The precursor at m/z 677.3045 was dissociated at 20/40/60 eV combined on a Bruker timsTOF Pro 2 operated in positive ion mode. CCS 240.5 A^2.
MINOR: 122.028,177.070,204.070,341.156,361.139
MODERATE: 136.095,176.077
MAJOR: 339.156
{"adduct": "[2M+H]+", "neutral_mass": "338.1476", "formula": "C14H24F2N2O3S", "smiles": "FC(F)CC1(C)CN(C(=O)C2CCCN(S(=O)(=O)CC)C2)C1"}
